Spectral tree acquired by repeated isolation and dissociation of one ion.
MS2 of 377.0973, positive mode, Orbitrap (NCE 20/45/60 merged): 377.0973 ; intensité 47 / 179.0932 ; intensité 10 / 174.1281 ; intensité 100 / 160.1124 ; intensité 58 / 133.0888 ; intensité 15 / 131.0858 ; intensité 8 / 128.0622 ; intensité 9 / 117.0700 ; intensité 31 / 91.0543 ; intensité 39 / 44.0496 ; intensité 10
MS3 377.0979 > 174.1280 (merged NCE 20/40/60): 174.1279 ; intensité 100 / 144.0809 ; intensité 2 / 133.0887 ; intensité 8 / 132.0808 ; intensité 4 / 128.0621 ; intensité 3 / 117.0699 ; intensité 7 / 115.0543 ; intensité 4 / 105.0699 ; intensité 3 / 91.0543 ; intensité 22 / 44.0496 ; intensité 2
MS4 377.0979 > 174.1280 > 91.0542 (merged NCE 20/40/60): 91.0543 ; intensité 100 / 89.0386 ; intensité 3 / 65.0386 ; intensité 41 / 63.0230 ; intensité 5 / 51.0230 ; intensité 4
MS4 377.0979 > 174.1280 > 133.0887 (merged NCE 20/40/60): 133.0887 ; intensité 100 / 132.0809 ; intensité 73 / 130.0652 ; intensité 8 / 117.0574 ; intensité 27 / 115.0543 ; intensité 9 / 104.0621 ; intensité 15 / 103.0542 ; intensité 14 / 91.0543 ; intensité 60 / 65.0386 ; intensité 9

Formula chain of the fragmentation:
C17H22BrN4O+ -(C5H6BrN3O)-> C12H16N+ -(C5H9N)-> C7H7+
C17H22BrN4O+ -(C5H6BrN3O)-> C12H16N+ -(C3H5)-> C9H11N+
Q: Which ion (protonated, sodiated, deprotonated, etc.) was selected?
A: [M+H]+
Q: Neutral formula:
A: C17H21BrN4O
Q: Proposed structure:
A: CN1CC(Nc2cnn(C)c(=O)c2Br)CC(c2ccccc2)C1
